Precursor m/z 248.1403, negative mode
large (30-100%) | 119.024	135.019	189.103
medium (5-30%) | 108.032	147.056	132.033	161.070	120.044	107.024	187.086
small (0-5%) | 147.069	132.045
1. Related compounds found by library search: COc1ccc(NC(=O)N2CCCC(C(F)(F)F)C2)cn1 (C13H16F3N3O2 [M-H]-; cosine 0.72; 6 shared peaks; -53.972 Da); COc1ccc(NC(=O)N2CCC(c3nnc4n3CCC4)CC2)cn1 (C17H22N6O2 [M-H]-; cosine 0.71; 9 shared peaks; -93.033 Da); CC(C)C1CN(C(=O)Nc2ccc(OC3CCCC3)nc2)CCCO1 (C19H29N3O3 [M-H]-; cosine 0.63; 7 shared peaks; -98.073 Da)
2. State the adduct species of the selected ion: [M-H]-
3. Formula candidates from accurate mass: C13H19N3O2 (-0.6 ppm), C8H20ClN7 (+2.8 ppm), C10H20FN3O3 (-5.2 ppm), C12H24ClNO2 (-7.9 ppm); 6 CHNOPSFCl formulas within 10 ppm
4. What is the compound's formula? C13H19N3O2
5. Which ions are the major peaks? 189.103 C11H13N2O-; 147.056 C8H7N2O-; 135.019 C6H3N2O2-; 119.024 C6H3N2O-; 108.032 C5H4N2O-
6. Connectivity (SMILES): COc1ccc(NC(=O)N2CCCC(C)C2)cn1
7. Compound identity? N-(6-methoxypyridin-3-yl)-3-methylpiperidine-1-carboxamide
8. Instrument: Bruker timsTOF Pro 2
9. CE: 60 eV
10. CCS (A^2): 163.7
